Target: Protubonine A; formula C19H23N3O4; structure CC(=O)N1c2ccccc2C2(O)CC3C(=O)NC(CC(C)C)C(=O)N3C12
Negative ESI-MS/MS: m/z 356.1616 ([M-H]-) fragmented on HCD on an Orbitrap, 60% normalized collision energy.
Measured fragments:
strong (>30%): 41.9982 124.0273 132.0453 160.0764 183.1133
medium (5-30%): 131.0371 138.0922 146.0605 153.1038 181.0976
